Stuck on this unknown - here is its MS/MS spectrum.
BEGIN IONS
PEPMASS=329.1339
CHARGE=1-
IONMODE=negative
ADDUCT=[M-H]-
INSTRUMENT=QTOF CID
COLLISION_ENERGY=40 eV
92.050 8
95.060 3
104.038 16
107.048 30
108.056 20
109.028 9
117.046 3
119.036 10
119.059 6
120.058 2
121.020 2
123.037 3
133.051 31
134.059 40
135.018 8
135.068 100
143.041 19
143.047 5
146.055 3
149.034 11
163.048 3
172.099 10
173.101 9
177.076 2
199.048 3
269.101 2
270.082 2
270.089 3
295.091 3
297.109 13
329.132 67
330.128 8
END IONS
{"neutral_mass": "330.1416", "precursor_ion": "C13H16F3N6O-", "fragments": "297.109 C12H12F3N6-, 149.034 C5H4F3N2-, 143.041 C6H5F2N2-, 135.068 C6H7N4-, 135.018 C4H2F3N2-, 133.051 C6H5N4-, 108.056 C5H6N3-, 92.050 C6H6N-", "neutral_losses": "CH4O (methanol) to 297.109", "formula": "C13H17F3N6O", "rdbe": "7", "groups": "methoxy, tertiary amine, pyrrolidine, pyrazole, trifluoromethyl", "smiles": "COC1CN(Cc2cc(C(F)(F)F)nn2C)CC1c1c[nH]nn1"}
